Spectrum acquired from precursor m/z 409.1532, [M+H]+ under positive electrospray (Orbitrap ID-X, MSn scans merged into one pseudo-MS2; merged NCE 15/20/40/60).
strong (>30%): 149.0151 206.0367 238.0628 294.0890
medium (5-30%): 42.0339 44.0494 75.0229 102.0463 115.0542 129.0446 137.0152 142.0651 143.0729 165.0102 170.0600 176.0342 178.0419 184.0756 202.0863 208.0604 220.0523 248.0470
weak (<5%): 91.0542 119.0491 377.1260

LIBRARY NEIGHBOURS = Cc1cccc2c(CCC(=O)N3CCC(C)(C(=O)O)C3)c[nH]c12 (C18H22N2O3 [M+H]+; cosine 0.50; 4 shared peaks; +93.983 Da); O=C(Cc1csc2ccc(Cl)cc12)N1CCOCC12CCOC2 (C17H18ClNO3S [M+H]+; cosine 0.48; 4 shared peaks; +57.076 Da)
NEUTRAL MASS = 408.1452
FORMULA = C20H25ClN2O5
FRAGMENTS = 294.0890 C15H17ClNO3+, 238.0628 C12H13ClNO2+, 220.0523 C12H11ClNO+, 206.0367 C11H9ClNO+, 142.0651 C10H8N+
NAME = Levamlodipine
SMILES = C(OCCN)C1=C(C(=O)OCC)C(c2ccccc2Cl)C(C(=O)OC)=C(C)N1
